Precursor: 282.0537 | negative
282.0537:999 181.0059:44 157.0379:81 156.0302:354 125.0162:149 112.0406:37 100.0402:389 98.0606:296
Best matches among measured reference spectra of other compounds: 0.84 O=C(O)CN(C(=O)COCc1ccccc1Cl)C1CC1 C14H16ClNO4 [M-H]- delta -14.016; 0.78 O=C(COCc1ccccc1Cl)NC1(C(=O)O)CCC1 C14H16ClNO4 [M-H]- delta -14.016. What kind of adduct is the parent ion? [M-H]-. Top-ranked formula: C13H14ClNO4. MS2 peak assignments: 157.0379 C6H7NO4-; 156.0302 C6H6NO4-; 125.0162 C7H6Cl-; 100.0402 C4H6NO2-; 98.0606 C5H8NO-. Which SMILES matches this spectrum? O=C(COCc1ccccc1Cl)NC1(C(=O)O)CC1. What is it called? 1-{2-[(2-chlorophenyl)methoxy]acetamido}cyclopropane-1-carboxylic acid. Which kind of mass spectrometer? Bruker timsTOF Pro 2. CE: 20/40/60 eV combined. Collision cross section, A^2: 243.3.
